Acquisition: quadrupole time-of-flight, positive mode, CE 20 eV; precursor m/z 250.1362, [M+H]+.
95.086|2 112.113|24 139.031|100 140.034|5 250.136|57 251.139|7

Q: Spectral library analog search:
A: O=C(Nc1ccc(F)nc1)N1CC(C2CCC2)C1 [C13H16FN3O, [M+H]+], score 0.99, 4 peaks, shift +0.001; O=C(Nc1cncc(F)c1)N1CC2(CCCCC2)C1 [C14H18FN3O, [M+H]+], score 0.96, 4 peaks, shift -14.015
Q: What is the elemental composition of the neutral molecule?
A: C13H16FN3O
Q: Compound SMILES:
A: O=C(Nc1ccc(F)nc1)N1CCC2(CCC2)C1
